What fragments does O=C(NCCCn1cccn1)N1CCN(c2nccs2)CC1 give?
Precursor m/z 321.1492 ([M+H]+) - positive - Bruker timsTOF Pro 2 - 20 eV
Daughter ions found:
Intense, > 30 %: [170.0752 [C7H12N3S+] 152.0825 [C7H10N3O+]]
Moderate, 5–30 %: [321.1505 [C14H21N6OS+] 253.1126 [C11H17N4OS+] 109.0766 [C6H9N2+]]
Collision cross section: 175.9
